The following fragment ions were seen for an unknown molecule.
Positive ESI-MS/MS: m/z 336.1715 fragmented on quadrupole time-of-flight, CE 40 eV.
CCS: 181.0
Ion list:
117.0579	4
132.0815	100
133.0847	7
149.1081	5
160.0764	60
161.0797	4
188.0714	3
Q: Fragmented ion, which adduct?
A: [M+H]+
Q: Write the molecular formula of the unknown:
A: C20H21N3O2
Q: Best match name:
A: 1-{2-oxo-2-[2-(pyridin-3-yl)pyrrolidin-1-yl]ethyl}-1,2,3,4-tetrahydroquinolin-2-one
Q: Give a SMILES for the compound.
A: C(=O)(CN1C(=O)CCc2ccccc21)N1CCCC1c1cccnc1
